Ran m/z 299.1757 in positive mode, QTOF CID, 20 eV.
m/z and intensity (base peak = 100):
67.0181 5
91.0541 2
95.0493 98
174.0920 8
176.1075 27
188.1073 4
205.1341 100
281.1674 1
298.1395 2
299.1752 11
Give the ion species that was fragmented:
[M+H]+
Composition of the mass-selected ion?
C18H23N2O2+
Peak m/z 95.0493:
C6H7O+
The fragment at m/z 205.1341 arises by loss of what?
C6H6O
What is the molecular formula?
C18H22N2O2
double_bond_equivalents:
9
Substructure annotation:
amide; lactam; benzene ring
Please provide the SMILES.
CN1C(=O)CC(CNC(=O)C=C2CCC2)C1c1ccccc1
Annotated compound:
2-cyclobutylidene-N-{[(2R,3S)-1-methyl-5-oxo-2-phenylpyrrolidin-3-yl]methyl}acetamide
